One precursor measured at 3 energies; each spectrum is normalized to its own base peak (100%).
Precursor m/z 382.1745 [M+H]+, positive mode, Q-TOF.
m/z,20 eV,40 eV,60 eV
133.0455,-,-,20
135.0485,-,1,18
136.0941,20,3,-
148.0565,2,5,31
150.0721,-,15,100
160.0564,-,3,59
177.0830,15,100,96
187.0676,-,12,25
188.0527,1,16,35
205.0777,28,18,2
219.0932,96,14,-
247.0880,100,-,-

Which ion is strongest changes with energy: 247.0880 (C13H12FN2O2+) at the low end, 150.0721 (C6H10F2NO+) at the high end.
Q: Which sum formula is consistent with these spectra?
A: C19H22F3N3O2
Q: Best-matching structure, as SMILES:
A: CC(=O)NC(Cc1c[nH]c2cc(F)ccc12)C(=O)NC1CCC(F)(F)CC1
